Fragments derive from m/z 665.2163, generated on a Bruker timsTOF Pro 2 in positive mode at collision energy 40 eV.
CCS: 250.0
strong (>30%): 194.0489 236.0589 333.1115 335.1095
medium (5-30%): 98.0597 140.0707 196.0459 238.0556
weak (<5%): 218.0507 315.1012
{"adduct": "[2M+H]+", "formula": "C16H17ClN4O2", "fragments": "333.1115 C16H18ClN4O2+; 236.0589 C11H11ClN3O+; 98.0597 C5H8NO+", "smiles": "O=C(CC1CCCC(=O)N1)Nc1ccn(-c2ccc(Cl)cc2)n1"}
